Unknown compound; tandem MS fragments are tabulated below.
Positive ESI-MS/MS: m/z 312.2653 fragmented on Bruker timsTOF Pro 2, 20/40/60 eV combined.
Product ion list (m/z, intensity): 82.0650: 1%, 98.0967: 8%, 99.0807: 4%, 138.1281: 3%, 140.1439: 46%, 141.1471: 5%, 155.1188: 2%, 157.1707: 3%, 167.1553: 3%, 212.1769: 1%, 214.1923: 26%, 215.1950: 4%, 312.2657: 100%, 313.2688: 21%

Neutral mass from [M+H]+: 312.2653 - 1.0073 = 311.2580 Da.
With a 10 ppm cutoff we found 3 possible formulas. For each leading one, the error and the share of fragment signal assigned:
C17H33N3O2 +2.4 ppm, 76%
C10H30FN9O +7.4 ppm, 2%
C12H31F2N7 -9.2 ppm, 2%
Peak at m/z 155.1188: consistent with C8H15N2O+ from C17H33N3O2, impossible for C12H31F2N7.
Since C17H33N3O2 explains more fragment intensity than any rival, it was chosen (+2.4 ppm, RDBE 3).
Fragment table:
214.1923 C11H24N3O+, loss of C6H10O
157.1707 C9H21N2+, loss of C8H13NO2
140.1439 C9H18N+, loss of C8H16N2O2
99.0807 C6H11O+, loss of C11H23N3O
98.0967 C6H12N+, loss of C11H22N2O2
Rough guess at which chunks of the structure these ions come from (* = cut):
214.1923 *NCC(=O)NCC1CCN(CCC)CC1
157.1707 *NCC1CCN(CCC)CC1
140.1439 *CC1CCN(CCC)CC1
99.0807 *C(=O)CC(C)(C)C
Formula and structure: C17H33N3O2; CCCN1CCC(CNC(=O)CNC(=O)CC(C)(C)C)CC1
